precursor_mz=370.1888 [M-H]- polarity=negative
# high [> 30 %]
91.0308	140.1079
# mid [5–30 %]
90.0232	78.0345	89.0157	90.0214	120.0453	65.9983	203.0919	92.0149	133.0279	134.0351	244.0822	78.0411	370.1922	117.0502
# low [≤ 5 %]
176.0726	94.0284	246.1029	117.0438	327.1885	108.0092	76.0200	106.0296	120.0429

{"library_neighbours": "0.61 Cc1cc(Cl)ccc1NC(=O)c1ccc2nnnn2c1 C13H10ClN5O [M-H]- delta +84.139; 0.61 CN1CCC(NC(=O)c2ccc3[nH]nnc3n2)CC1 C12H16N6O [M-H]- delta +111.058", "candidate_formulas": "C19H25N5O3 (+0.9 ppm), C17H27F2N5S (+1.5 ppm), C19H33NO2S2 (+2.2 ppm); 50 CHNOPSFCl formulas within 10 ppm", "formula": "C19H25N5O3", "smiles": "O=C(CCC1CCCC1)N1CCN(C(=O)c2ccc3n[nH]c(=O)n3c2)CC1", "instrument": "Bruker timsTOF Pro 2", "collision_energy": "60 eV", "ccs": "207.2"}
